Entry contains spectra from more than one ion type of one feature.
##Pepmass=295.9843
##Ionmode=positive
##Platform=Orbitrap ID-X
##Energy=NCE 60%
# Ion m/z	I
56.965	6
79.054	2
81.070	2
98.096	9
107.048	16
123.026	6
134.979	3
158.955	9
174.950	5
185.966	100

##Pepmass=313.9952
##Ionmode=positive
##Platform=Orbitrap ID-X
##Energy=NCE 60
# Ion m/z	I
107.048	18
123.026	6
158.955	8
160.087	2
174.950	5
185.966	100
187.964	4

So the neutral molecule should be 312.9876 from 295.9843 as [M+H-H2O]+; 312.9879 from 313.9952 as [M+H]+.
{"formula": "C11H12BrN3OS", "fragments": "from the [M+H]+ precursor, 185.966 C5H5BrN3+; 158.955 C4H4BrN2+; 123.026 C7H7S+; 107.048 C5H5N3+", "smiles": "OC(CCNc1ncc(Br)cn1)c1ccsc1"}
